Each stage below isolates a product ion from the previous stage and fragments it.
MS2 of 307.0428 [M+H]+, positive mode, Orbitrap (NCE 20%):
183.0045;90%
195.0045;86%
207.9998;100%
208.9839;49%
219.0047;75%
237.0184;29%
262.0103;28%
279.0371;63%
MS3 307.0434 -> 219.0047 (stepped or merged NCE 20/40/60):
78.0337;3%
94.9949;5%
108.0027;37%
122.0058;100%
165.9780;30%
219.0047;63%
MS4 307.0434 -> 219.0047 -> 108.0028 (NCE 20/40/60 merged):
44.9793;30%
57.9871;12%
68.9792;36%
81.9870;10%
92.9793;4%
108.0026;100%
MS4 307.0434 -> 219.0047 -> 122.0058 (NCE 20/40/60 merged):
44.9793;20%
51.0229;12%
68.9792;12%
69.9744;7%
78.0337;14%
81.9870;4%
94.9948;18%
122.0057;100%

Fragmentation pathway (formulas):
C11H11N6OS2+ -(CH4N4O)-> C10H7N2S2+
FORMULA: C11H10N6OS2
SMILES: c1csc(-c2csc(NC(=O)CCn3cnnn3)n2)c1
